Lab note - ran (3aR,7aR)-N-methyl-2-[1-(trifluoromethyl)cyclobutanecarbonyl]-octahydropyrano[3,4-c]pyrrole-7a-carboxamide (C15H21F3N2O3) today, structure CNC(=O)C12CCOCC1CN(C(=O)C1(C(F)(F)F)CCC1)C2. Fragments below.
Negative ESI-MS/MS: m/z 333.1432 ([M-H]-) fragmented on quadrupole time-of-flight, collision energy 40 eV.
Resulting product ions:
107.0506	10	C7H7O-
122.0607	100	C7H8NO-
126.0926	89	C7H12NO-
134.0615	40	C8H8NO-
154.0904	10
166.0469	42
246.1103	80
246.1166	14
258.1103	31	C13H15F3NO-
258.1145	7
276.1199	12	C13H17F3NO2-
CCS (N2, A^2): 173.0
